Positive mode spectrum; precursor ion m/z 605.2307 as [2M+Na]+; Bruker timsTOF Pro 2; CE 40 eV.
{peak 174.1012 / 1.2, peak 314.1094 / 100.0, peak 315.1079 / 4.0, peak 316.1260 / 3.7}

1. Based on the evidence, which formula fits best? C12H16F3N3O2
2. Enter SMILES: C(OCC(=O)N1CCCC(n2cccn2)C1)C(F)(F)F
